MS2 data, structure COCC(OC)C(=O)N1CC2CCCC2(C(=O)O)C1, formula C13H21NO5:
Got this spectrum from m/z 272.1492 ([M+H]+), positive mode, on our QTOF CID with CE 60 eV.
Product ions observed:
65.0380 [5] [C5H5+] | 67.0542 [5] [C5H7+] | 68.0492 [2] [C4H6N+] | 77.0385 [100] [C6H5+] | 79.0546 [29] [C6H7+] | 80.0487 [7] [C5H6N+] | 81.0697 [55] [C6H9+] | 82.0648 [5] [C5H8N+] | 91.0545 [78] [C7H7+] | 93.0703 [38] [C7H9+] | 110.0967 [43] [C7H12N+] | 136.0762 [4] [C8H10NO+]
CCS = 157.9
